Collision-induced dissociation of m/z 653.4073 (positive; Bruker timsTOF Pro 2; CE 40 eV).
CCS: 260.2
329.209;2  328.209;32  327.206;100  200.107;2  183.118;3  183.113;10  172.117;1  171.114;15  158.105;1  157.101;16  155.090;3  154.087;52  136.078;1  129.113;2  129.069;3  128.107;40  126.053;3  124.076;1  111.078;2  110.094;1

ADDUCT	[2M+H]+
FORMULA	C20H26N2O2
PRECURSOR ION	C40H53N4O4+
FRAGMENTS	327.206 C20H27N2O2+; 171.114 C8H15N2O2+; 157.101 C12H13+; 154.087 C8H12NO2+; 128.107 C7H14NO+
RDBE	9
SMILES	O=C(NCC1CC12CCc1ccccc12)N1CCC2(CCOC2)C1
